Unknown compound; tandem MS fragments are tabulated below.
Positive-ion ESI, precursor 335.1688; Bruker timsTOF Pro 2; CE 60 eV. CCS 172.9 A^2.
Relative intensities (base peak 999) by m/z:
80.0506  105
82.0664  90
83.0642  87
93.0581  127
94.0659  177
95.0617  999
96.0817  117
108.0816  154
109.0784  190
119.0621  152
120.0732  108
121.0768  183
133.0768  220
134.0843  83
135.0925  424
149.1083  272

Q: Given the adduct [M+H]+, what is the neutral mass? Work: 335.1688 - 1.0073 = 334.1615 Da.
Elemental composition C17H20F2N4O (+3.0 ppm, RDBE 9), picked from 36 formulas within 10 ppm.
The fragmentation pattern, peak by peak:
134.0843 C8H10N2+, loss of C9H11F2N2O
96.0817 C6H10N+, loss of C11H11F2N3O
82.0664 C5H8N+, loss of C12H13F2N3O
Final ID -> Cn1nccc1C1CCCCN1CC(=O)Nc1c(F)cccc1F | C17H20F2N4O
